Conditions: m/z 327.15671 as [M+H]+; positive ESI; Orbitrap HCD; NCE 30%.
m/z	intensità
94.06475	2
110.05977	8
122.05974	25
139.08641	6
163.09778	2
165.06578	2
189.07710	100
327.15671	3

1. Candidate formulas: C18H21F3O2 (+0.2 ppm), C16H18N6O2 (+0.9 ppm), C14H31O2PS2 (-2.7 ppm); 24 CHNOPSFCl formulas within 5 ppm
2. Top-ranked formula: C16H18N6O2
3. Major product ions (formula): 189.07710 C9H9N4O+, 139.08641 C7H11N2O+, 122.05974 C7H8NO+, 110.05977 C6H8NO+
4. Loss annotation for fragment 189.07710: C7H10N2O
5. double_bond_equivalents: 11
6. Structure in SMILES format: c1(C)nn(C)c2ncc(NC(=O)NCc3cccnc3OC)cc12
